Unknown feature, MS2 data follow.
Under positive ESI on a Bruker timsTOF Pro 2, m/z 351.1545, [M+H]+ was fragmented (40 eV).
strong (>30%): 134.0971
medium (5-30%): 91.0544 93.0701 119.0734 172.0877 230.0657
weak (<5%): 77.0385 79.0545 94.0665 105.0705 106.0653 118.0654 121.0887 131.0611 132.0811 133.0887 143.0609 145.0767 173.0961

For [M+H]+ the neutral molecule weighs 351.1545 - 1.0073 = 350.1472.
Elemental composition C16H17F3N6 (+1.6 ppm, RDBE 10), picked from 73 formulas within 10 ppm.
Formulas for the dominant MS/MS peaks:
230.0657 C8H7F3N5+, loss of C8H11N
134.0971 C9H12N+, loss of C7H6F3N5
118.0654 C8H8N+, loss of C8H10F3N5
93.0701 C7H9+, loss of C9H9F3N6
91.0544 C7H7+, loss of C9H11F3N6; benzyl/tropylium
77.0385 C6H5+, loss of C10H13F3N6; phenyl
Cleavage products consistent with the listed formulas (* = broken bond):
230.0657 *CN(C)c1nc(C(F)(F)F)nc2[nH]cnc12
134.0971 *Cc1cccc(N(C)C)c1
118.0654 *c1cccc(N(C)C)c1
93.0701 *Cc1cccc(*)c1
These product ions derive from CN(C)c1cccc(CN(C)c2nc(C(F)(F)F)nc3[nH]cnc23)c1, molecular formula C16H17F3N6.
